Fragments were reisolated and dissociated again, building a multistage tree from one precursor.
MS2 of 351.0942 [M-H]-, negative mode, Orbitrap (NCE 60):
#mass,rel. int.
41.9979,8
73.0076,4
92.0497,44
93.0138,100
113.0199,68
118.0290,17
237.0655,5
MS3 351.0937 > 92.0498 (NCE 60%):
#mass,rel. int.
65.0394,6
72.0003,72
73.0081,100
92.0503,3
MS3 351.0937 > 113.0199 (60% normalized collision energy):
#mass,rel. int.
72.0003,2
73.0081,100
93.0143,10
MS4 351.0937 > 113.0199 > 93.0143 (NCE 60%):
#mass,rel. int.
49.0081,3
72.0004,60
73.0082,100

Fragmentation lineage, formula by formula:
C20H13F2N2O2- -(C14H7F2NO2)-> C6H6N-
C20H13F2N2O2- -(C14H10N2O2)-> C6H3F2- -(FH)-> C6H2F-
Question: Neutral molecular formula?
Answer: C20H14F2N2O2
Question: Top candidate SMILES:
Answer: O=C(Nc1ccccc1)c1ccc(NC(=O)c2cc(F)ccc2F)cc1
